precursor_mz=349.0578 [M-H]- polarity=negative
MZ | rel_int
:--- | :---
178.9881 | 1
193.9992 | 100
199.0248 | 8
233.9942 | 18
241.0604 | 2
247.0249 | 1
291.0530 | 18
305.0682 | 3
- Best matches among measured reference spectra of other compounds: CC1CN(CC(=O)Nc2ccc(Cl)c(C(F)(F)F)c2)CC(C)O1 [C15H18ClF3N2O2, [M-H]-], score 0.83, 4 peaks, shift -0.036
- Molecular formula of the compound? C14H14ClF3N2O3
- Give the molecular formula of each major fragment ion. 305.0682 C13H13ClF3N2O-, 291.0530 C14H12ClN2O3-, 233.9942 C9H4ClF3NO-, 193.9992 C7H4ClF3N-
- Which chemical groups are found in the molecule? lactone; amide; tertiary amine; benzene ring; trifluoromethyl; aryl chloride
- Elucidated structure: c1(C(F)(F)F)cc(NC(=O)CN(C)C2CCOC2=O)ccc1Cl
- Instrument: Bruker timsTOF Pro 2
- Which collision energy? 40 eV
- Collision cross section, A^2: 173.9
